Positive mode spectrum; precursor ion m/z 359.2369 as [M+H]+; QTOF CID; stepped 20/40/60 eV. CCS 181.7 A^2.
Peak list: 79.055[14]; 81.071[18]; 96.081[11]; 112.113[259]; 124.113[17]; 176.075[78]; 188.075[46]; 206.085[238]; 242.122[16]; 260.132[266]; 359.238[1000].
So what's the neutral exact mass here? 358.2290
Which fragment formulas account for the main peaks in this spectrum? 260.132 C12H22NO3S+; 206.085 C8H16NO3S+; 112.113 C7H14N+
Peak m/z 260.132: C12H22NO3S+
State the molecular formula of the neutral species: C18H34N2O3S
In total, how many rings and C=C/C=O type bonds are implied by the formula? 3
Resolved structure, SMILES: O=S1(=O)CCC(O)(CN2CCCC(CN3CCCCCC3)C2)CC1
